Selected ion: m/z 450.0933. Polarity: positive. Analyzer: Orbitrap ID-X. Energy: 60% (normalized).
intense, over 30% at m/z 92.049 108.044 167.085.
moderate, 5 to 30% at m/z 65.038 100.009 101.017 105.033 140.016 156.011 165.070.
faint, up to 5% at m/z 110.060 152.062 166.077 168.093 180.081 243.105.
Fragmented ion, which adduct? [M+H]+
Which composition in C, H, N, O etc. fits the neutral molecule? C23H19N3O3S2
Major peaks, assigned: 167.085 C13H11+, 156.011 C6H6NO2S+, 140.016 C6H6NOS+, 100.009 C3H4N2S+, 92.049 C6H6N+
RDBE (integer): 16
Which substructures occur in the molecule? amide; sulfonamide; benzene ring; thiazole
Any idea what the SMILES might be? c1(S(=O)(=O)Nc2nccs2)ccc(NC(=O)C(c2ccccc2)c2ccccc2)cc1
